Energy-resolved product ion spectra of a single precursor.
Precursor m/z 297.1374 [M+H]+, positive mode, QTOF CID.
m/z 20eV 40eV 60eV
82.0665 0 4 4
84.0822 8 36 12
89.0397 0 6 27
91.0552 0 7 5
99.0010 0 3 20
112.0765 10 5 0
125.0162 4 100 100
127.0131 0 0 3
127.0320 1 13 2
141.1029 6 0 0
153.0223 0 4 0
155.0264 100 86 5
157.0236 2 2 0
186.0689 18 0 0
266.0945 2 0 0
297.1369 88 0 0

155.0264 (C8H8ClO+) rules the low-energy spectrum, and 125.0162 (C7H6Cl+) rules the high-energy one.
Fragment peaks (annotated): 186.0689 C9H13ClNO+, 155.0264 C8H8ClO+, 127.0320 C7H8Cl+, 125.0162 C7H6Cl+, 99.0010 C5H4Cl+, 89.0397 C7H5+, 84.0822 C5H10N+
What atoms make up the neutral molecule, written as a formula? C15H21ClN2O2
Resolved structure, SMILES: COc1ccc(Cl)cc1CN(C)C(=O)C1(C)CCNC1
